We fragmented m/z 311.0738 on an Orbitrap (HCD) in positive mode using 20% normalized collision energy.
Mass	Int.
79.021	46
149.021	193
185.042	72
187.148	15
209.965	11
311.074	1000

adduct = [M+Na]+
candidate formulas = C8H12F4N4O3 (+0.1 ppm), C12H16O8 (+0.2 ppm), C14H13FN4S (+0.3 ppm), C12H20Cl2F2O (-4.7 ppm), C9H8N10O2 (+4.9 ppm); 22 CHNOPSFCl formulas within 5 ppm
formula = C12H16O8
class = Organic oxygen compounds > Organooxygen compounds > Carbohydrates and carbohydrate conjugates
name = Dianthoside
smiles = Cc1occc(=O)c1OC1OC(CO)C(O)C(O)C1O
